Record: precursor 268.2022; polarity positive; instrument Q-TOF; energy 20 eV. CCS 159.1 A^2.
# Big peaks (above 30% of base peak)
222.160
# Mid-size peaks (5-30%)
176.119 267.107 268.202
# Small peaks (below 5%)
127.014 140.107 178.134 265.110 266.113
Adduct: [M+H]+
Candidate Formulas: C14H25N3O2 (+0.9 ppm), C9H26ClN7 (+4.1 ppm), C7H22FN9O (+6.7 ppm); 5 CHNOPSFCl formulas within 10 ppm
Formula: C14H25N3O2
Precursor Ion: C14H26N3O2+
Fragments: 222.160 C12H20N3O+, 176.119 C10H14N3+
Smiles: CCOC(CN1CCCC(c2ccn[nH]2)C1)OCC
